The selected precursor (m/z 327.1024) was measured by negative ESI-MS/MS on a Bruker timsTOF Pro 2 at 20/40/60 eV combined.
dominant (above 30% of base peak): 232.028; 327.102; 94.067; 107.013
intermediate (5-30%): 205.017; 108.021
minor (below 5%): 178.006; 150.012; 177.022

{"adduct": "[M-H]-", "precursor_ion": "C17H16ClN4O-", "formula": "C17H17ClN4O", "smiles": "CC1CC(C#N)(C(=O)Nc2cnn(Cc3ccc(Cl)cc3)c2)C1"}
